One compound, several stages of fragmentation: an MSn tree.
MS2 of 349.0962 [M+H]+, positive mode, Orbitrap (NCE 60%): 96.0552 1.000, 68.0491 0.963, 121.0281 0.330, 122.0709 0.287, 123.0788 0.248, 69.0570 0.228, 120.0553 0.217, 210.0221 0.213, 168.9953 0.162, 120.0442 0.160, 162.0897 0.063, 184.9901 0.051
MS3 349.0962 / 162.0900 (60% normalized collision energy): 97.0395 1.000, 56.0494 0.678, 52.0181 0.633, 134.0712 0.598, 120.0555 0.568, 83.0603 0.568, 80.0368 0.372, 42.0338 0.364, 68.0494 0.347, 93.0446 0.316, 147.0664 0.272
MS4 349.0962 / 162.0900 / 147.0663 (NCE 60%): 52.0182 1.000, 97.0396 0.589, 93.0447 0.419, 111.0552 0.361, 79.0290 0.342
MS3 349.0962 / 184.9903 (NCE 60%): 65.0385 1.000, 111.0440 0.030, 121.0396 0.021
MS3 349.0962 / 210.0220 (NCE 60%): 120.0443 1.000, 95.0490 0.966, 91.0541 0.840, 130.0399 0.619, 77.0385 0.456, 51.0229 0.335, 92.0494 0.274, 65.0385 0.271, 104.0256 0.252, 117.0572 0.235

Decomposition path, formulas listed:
C15H17N4O4S+, minus C7H7O4S gives C8H10N4+, minus CH3 gives C7H7N4+
C15H17N4O4S+, minus C8H12N4 gives C7H5O4S+
C15H17N4O4S+, minus C6H9N3O gives C9H8NO3S+
Formula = C15H16N4O4S
Smiles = O=C(O)c1ccccc1S(=O)(=O)N1CCN(c2cnccn2)CC1
